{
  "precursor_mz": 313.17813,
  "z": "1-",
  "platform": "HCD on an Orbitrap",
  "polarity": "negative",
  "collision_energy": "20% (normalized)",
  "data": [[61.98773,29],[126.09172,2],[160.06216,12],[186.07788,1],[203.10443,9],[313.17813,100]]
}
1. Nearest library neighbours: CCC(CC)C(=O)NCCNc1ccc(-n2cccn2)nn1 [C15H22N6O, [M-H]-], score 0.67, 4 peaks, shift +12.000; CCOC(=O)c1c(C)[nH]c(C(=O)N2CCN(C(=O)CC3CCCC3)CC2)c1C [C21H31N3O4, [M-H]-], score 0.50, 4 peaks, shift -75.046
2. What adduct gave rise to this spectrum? [M-H]-
3. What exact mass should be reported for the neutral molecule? 314.1855
4. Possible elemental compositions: C16H22N6O (-0.3 ppm), C18H25F3O (-1.1 ppm), C15H26F4O2 (-4.7 ppm); 11 CHNOPSFCl formulas within 5 ppm
5. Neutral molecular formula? C16H22N6O
6. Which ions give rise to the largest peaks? 203.10443 C9H11N6-; 160.06216 C7H6N5-
7. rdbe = 9
8. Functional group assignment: amide; pyrazole
9. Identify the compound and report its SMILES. O=C(NCCNc1ccc(-n2cccn2)nn1)C1CCCCC1
10. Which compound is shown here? N-(2-((6-(1H-pyrazol-1-yl)pyridazin-3-yl)amino)ethyl)cyclohexanecarboxamide
